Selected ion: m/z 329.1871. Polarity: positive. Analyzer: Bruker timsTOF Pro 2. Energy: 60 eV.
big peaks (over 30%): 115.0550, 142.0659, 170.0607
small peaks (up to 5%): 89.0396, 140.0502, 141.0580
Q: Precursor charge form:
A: [M+H]+
Q: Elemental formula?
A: C19H24N2O3
Q: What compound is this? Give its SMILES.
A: COCC1CN(C(=O)c2cccc3ccc(C)nc23)CC(C)(C)O1
